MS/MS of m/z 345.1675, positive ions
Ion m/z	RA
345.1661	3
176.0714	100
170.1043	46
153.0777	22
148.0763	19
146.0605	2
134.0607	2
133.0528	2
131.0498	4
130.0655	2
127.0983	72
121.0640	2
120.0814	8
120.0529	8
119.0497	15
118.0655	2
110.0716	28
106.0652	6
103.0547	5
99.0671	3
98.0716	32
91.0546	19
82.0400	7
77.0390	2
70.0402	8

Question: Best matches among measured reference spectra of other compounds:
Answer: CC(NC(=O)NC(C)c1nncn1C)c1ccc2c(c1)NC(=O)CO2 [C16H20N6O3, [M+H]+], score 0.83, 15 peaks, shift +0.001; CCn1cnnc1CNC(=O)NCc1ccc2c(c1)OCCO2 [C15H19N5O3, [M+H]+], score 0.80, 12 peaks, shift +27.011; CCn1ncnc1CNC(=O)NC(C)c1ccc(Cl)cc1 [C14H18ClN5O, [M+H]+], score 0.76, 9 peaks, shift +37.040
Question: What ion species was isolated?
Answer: [M+H]+
Question: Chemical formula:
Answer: C16H20N6O3
Question: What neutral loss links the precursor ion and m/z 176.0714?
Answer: C6H11N5O
Question: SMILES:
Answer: CCn1cnnc1CNC(=O)NC(C)c1ccc2c(c1)NC(=O)CO2
Question: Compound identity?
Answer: 3-[(4-ethyl-4H-1,2,4-triazol-3-yl)methyl]-1-[1-(3-oxo-3,4-dihydro-2H-1,4-benzoxazin-6-yl)ethyl]urea
Question: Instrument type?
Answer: Bruker timsTOF Pro 2
Question: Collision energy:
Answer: 20/40/60 eV combined
Question: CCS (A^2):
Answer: 182.7
